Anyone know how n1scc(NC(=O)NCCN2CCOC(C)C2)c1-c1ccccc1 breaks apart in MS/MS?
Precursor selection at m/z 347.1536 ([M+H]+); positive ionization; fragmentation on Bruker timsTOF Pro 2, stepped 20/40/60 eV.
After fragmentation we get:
Strong (over 30%): m/z 246.071 [C12H12N3OS+],347.154 [C17H23N4O2S+]
Medium (5 to 30%): m/z 128.108 [C7H14NO+],145.135 [C7H17N2O+],171.114 [C8H15N2O2+],185.018 [C10H5N2S+],203.029 [C10H7N2OS+]
Weak (up to 5%): m/z 228.060 [C12H10N3S+]
